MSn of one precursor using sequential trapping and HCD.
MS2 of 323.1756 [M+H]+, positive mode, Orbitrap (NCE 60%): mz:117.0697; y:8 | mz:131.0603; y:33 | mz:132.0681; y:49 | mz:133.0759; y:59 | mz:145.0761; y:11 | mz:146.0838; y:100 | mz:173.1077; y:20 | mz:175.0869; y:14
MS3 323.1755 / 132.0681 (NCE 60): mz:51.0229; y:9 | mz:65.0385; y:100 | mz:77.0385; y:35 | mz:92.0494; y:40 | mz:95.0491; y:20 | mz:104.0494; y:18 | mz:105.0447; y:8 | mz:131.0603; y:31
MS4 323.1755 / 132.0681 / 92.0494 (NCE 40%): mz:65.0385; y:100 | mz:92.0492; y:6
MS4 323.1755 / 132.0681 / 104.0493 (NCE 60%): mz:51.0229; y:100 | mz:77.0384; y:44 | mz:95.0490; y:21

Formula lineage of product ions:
C20H23N2O2+, minus C12H15O2 gives C8H8N2+, minus C2H2N gives C6H6N+
C20H23N2O2+, minus C12H15O2 gives C8H8N2+, minus CH2N gives C7H6N+
Formula: C20H22N2O2
Smiles: Cc1nc2ccccc2n1CC(O)COc1ccc2c(c1)CCC2
